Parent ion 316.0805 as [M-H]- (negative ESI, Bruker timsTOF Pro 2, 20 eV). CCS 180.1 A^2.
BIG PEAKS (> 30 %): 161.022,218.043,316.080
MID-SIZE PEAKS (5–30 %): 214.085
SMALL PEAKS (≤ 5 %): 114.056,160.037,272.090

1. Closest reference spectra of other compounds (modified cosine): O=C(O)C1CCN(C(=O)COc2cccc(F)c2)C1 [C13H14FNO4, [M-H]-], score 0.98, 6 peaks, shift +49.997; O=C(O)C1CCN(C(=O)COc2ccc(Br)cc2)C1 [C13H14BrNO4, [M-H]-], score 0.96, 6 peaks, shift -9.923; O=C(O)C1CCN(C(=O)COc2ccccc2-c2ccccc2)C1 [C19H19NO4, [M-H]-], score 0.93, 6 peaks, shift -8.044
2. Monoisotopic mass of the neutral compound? 317.0875
3. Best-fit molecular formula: C14H14F3NO4
4. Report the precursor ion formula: C14H13F3NO4-
5. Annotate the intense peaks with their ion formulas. 218.043 C9H7F3NO2-, 214.085 C11H11F3N-, 161.022 C7H4F3O-, 114.056 C5H8NO2-
6. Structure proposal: C1CC(C(=O)O)CN1C(=O)COc1cccc(C(F)(F)F)c1
